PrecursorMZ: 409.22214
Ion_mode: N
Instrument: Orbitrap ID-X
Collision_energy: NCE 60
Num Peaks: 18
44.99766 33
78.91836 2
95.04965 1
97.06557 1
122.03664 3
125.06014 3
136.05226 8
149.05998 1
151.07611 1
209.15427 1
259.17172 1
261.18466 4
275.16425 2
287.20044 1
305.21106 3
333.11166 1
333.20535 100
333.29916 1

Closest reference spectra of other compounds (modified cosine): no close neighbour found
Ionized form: [M+HCOO]-
Which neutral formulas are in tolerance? C16H33ClN4O3 (-0.5 ppm), C22H33FOS (+0.9 ppm), C21H32O5 (-2.8 ppm), C19H31F3O3 (+3.9 ppm); 12 CHNOPSFCl formulas within 5 ppm
Assigned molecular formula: C21H32O5
Can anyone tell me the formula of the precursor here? C22H33O7-
Precursor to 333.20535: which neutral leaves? C2H4O3
Is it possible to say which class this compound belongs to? Hydroxysteroids
Functional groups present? ketone; alcohol; steroid-type tetracycle
Can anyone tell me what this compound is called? Tetrahydrocortisone
Proposed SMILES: C1CC(O)CC2CCC3C(C(=O)CC4(C)C3CCC4(O)C(=O)CO)C12C
